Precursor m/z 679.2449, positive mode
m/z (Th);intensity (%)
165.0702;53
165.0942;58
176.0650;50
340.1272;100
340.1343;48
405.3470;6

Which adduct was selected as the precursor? [2M+H]+
Neutral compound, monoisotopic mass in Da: 339.1195
Which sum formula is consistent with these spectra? C16H16F3N3O2
Molecular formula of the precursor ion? C32H33F6N6O4+
Assigned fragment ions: 340.1272 C16H17F3N3O2+
Rings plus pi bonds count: 9
Compound: 1-(2,2-difluoroethyl)-N-(8-fluoro-2,3,4,5-tetrahydro-1-benzoxepin-5-yl)-1H-pyrazole-3-carboxamide
Suggested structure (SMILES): O=C(NC1CCCOc2cc(F)ccc21)c1ccn(CC(F)F)n1
MS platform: Bruker timsTOF Pro 2
Which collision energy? 40 eV
Collision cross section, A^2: 248.9
